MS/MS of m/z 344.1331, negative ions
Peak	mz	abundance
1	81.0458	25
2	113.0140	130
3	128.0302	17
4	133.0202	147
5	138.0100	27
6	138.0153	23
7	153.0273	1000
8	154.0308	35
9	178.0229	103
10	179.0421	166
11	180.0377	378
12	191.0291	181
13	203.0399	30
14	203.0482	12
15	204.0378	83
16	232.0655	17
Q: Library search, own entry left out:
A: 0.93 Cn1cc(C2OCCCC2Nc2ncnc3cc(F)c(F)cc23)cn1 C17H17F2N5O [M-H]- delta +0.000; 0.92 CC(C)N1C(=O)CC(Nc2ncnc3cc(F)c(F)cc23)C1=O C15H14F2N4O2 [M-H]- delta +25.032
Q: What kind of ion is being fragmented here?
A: [M-H]-
Q: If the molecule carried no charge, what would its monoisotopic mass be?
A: 345.1401
Q: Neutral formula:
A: C17H17F2N5O
Q: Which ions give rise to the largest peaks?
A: 180.0377 C8H4F2N3-; 179.0421 C9H5F2N2-; 178.0229 C8H2F2N3-
Q: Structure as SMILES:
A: C1CCC(Nc2ncnc3cc(F)c(F)cc23)C(c2nccn2C)O1
Q: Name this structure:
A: 6,7-difluoro-N-[(2S,3S)-2-(1-methyl-1H-imidazol-2-yl)oxan-3-yl]quinazolin-4-amine
Q: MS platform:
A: Bruker timsTOF Pro 2
Q: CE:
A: 60 eV
Q: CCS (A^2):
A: 177.9
